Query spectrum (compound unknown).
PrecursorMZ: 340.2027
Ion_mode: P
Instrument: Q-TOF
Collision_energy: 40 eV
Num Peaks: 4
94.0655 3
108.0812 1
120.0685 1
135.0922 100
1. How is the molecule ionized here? [M+H]+
2. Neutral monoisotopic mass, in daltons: 339.1947
3. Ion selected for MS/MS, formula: C20H26N3O2+
4. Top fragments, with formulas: 135.0922 C8H11N2+; 94.0655 C6H8N+
5. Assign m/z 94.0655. C6H8N+
6. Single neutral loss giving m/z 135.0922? C12H15NO2
7. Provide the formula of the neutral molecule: C20H25N3O2
8. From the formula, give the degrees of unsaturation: 10
9. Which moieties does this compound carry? amide, benzene ring, pyrazole
10. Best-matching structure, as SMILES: Cn1ncc2c1CCCC2NC(=O)C1(c2ccccc2)CCOCC1
